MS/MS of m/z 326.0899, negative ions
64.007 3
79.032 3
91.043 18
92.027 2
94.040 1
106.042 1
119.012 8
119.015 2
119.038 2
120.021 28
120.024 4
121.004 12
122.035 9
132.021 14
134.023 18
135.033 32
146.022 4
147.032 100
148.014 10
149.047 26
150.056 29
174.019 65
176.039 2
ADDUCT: [M-H]-
NEUTRAL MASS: 327.0968
FORMULA: C15H13N5O4
FRAGMENTS: 174.019 C9H4NO3-; 147.032 C6H3N4O-; 135.033 C5H3N4O-
SMILES: COC(=O)c1cccc(NC(=O)Cn2[nH]cc3c(=O)ncnc2-3)c1
NAME: methyl 3-(2-{4-oxo-1H,2H,4H-pyrazolo[3,4-d]pyrimidin-1-yl}acetamido)benzoate
INSTRUMENT: Bruker timsTOF Pro 2
COLLISION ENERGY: 40 eV
CCS: 178.6
